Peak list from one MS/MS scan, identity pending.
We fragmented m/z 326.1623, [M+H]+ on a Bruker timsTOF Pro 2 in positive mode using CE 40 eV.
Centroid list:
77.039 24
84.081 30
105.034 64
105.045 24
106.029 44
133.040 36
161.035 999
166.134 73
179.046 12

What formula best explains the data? C17H19N5O2
Q: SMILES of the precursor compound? n1[nH]cc(C2CCN(C(=O)c3cc(-c4ccco4)[nH]n3)CC2)c1C
